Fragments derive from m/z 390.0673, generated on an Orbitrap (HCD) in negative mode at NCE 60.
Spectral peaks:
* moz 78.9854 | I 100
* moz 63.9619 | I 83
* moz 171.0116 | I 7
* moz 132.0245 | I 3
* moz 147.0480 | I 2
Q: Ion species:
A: [M-H]-
Q: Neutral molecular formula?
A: C15H21NO7S2
Q: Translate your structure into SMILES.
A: COc1ccc(S(=O)(=O)N2CCCC(S(C)(=O)=O)CC2)cc1C(=O)O
